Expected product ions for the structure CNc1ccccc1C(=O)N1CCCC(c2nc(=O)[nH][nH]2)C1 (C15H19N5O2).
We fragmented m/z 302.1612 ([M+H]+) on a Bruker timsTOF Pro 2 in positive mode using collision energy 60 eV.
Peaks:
77.0389; 100 C6H5+
116.0500; 76 C8H6N+
106.0655; 68 C7H8N+
91.0548; 64 C7H7+
134.0602; 47 C8H8NO+
79.0546; 43 C6H7+
132.0449; 12 C8H6NO+
89.0390; 11 C7H5+
105.0342; 6 C7H5O+
140.0817; 6 C6H10N3O+
65.0392; 2 C5H5+
